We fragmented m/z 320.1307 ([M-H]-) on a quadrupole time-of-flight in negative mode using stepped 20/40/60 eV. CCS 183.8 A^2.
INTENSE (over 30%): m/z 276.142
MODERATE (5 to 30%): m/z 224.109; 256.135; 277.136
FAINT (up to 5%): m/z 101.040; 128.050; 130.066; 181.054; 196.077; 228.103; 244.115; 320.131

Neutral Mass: 321.1376
Precursor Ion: C17H19FNO4-
Fragments: 276.142 C16H19FNO2-, 256.135 C16H18NO2-, 244.115 C15H15FNO-, 228.103 C14H14NO2-, 224.109 C12H15FNO2-
Neutral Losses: CO2 (carbon dioxide) to 276.142
Formula: C17H20FNO4
Rdbe: 8
Groups: carboxylic acid; amide; methoxy; benzene ring; aryl fluoride
Smiles: c12cc(F)c(C(=O)O)cc1CN(C(=O)CC1(OC)CCC1)CC2
